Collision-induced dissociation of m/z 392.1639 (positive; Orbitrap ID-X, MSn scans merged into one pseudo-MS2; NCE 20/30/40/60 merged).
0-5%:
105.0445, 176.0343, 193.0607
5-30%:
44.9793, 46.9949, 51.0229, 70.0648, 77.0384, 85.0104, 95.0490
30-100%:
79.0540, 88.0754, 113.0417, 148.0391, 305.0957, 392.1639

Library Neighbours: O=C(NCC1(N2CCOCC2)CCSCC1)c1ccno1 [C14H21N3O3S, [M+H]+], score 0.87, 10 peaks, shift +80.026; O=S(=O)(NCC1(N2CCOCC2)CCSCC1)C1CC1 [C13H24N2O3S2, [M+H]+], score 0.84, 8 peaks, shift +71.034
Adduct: [M+H]+
Neutral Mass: 391.1566
Candidate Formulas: C19H25N3O4S (+0.1 ppm), C17H19F2N7O2 (-0.5 ppm), C12H25N9O2S2 (-1.6 ppm), C13H31Cl2N5O2S (-2.4 ppm), C14H25F4N3O3S (+3.4 ppm); 56 CHNOPSFCl formulas within 5 ppm
Formula: C19H25N3O4S
Fragments: 305.0957 C15H17N2O3S+; 148.0391 C8H6NO2+; 113.0417 C6H9S+; 88.0754 C4H10NO+; 77.0384 C6H5+
Neutral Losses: C4H9NO (morpholine) to 305.0957
Smiles: O=C(Cn1c(=O)oc2ccccc21)NCC1(N2CCOCC2)CCSCC1
